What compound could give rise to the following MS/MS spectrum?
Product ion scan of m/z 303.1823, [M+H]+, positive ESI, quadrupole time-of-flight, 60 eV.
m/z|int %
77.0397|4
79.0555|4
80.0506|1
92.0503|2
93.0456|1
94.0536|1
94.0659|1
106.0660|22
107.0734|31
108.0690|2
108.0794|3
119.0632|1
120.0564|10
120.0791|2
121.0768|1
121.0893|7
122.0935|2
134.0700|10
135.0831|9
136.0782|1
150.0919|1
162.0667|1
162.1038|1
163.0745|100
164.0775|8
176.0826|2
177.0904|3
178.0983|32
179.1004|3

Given [M+H]+, one obtains M = 303.1823 - 1.0073 = 302.1750 Da.
Accurate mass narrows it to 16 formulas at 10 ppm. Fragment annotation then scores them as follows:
C9H22N10S +0.2 ppm, 50%
C16H22N4O2 +2.5 ppm, 91%
C14H27N2O3P -3.0 ppm, 55%
C9H19FN10O +7.6 ppm, 54%
Chosen: C16H22N4O2. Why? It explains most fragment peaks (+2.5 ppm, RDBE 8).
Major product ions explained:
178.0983 C9H12N3O+, loss of C7H11NO
107.0734 C7H9N+, loss of C9H14N3O2
106.0660 C7H8N+, loss of C9H15N3O2
Substructure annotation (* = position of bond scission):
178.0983 *Oc1nn(C)c2nc(C)cc(C)c12
These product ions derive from Cn1nc(OCC(=O)NC2CCCC2)c2c(C)cc(C)nc21, molecular formula C16H22N4O2.
